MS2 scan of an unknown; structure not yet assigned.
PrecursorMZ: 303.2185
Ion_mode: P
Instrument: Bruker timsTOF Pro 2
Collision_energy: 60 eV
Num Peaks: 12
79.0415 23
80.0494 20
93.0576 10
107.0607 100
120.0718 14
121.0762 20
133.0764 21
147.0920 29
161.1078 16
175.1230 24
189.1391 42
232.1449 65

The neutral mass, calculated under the [M+H]+ assumption, is 303.2185 - 1.0073 = 302.2112 Da.
Filtering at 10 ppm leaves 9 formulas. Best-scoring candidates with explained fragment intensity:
C17H26N4O +1.9 ppm, 96%
C10H23FN10 +7.0 ppm, 62%
C14H30N4OS -9.3 ppm, 18%
Consensus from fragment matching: C17H26N4O (+1.9 ppm error, RDBE 7).
Working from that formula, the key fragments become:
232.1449 C13H18N3O+, loss of C4H9N
189.1391 C12H17N2+, loss of C5H10N2O
175.1230 C11H15N2+, loss of C6H12N2O
147.0920 C9H11N2+, loss of C8H16N2O
133.0764 C8H9N2+, loss of C9H18N2O
121.0762 C7H9N2+, loss of C10H18N2O
107.0607 C6H7N2+, loss of C11H20N2O
80.0494 C5H6N+, loss of C12H21N3O
79.0415 C5H5N+, loss of C12H22N3O
Interpreted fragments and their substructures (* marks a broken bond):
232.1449 *C(=O)NCCC1CCN(c2ccncc2)CC1
189.1391 *CCC1CCN(c2ccncc2)CC1
175.1230 *CC1CCN(c2ccncc2)CC1
147.0920 *CCN(CC*)c1ccncc1
Correct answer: C=CCN(C)C(=O)NCCC1CCN(c2ccncc2)CC1 with formula C17H26N4O
Caveat: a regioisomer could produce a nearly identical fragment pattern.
